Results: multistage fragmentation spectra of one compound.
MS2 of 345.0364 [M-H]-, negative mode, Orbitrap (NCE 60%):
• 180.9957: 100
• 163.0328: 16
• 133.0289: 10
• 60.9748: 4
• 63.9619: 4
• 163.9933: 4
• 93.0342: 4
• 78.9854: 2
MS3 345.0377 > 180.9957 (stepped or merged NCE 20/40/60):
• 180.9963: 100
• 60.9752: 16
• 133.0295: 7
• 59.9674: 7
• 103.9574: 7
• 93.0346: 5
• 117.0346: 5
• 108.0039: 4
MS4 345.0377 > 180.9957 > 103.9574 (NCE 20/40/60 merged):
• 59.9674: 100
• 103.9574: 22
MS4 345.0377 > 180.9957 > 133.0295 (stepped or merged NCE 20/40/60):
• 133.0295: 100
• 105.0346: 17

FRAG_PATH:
C16H13N2O3S2- -(C8H8N2S)-> C8H5O3S- -(OS)-> C8H5O2-
{"formula": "C16H14N2O3S2", "smiles": "Cc1nc2cc(NC(=O)c3ccccc3S(C)(=O)=O)ccc2s1"}
